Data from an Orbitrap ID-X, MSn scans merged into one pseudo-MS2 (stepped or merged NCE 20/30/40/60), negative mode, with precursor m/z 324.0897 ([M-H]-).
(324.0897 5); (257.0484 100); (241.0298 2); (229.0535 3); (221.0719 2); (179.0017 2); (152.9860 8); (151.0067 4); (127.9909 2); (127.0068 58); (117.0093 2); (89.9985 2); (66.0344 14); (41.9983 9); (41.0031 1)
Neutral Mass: 325.0982
Candidate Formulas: C19H11N5O (+1.9 ppm), C10H17ClF5N3O (-3.2 ppm), C18H16ClN3O (-3.7 ppm), C11H20F5NS2 (+3.8 ppm); 29 CHNOPSFCl formulas within 5 ppm
Formula: C18H16ClN3O
Precursor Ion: C18H15ClN3O-
Fragments: 257.0484 C14H10ClN2O-; 152.9860 C6H2ClN2O-; 127.0068 C5H4ClN2-; 66.0344 C4H4N-; 41.9983 CNO-
Smiles: O=C(Nc1ccc(Cl)cn1)C(Cc1ccccc1)n1cccc1
